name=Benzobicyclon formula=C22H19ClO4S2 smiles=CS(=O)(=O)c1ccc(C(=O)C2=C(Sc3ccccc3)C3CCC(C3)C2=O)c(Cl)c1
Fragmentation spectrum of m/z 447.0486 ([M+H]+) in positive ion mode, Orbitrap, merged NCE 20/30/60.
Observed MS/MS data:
109.0107 81
154.9896 79
173.0423 34
183.0264 29
187.0214 34
201.0315 49
201.0371 258
213.0375 33
216.9722 34
229.0322 905
251.0375 66
257.0630 999
349.0532 95
378.0919 30
411.0725 92
447.0483 230
